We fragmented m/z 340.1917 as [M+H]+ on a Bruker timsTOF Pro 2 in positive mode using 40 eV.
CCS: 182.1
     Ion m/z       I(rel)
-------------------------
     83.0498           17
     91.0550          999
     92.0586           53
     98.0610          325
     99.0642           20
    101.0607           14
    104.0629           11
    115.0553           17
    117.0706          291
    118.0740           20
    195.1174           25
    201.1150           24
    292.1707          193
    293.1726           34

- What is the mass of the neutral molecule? 339.1834
- Possible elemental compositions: C21H25NO3 (+2.9 ppm), C16H26ClN5O (+5.4 ppm), C14H30FN3OS2 (+8.8 ppm); 31 CHNOPSFCl formulas within 10 ppm
- Elemental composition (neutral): C21H25NO3
- Diagnostic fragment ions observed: 91.0550 = benzyl/tropylium
- Connectivity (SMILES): O=C(NCC(Cc1ccccc1)c1ccccc1)C1(O)CCOCC1
